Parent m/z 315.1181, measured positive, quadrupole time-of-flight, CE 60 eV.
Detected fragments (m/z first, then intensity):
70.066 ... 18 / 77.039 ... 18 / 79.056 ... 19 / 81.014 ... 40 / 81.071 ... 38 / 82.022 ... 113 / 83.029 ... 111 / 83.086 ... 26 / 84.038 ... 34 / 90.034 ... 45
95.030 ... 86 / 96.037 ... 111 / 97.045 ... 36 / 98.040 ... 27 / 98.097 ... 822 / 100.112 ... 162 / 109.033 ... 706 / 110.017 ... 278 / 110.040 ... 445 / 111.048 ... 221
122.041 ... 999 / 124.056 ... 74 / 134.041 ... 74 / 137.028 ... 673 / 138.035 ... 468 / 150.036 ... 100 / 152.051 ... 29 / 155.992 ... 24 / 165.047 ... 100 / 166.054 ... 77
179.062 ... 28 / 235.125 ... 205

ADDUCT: [M+H]+
FORMULA: C14H19FN2O3S
SMILES: CC1CCCN(C(=O)c2cc(F)ccc2NS(C)(=O)=O)C1
